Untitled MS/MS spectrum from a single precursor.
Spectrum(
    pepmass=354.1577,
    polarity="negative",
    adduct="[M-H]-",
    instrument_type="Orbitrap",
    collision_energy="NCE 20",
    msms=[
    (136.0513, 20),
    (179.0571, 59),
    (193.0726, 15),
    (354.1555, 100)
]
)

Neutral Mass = 355.1644
Fragments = 193.0726 C8H9N4O2-, 179.0571 C7H7N4O2-
Formula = C18H21N5O3
Groups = amide; benzene ring; imidazole; pyrimidine
Smiles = CC(C)c1ccc(NC(=O)Cn2cnc3c2c(=O)n(C)c(=O)n3C)cc1
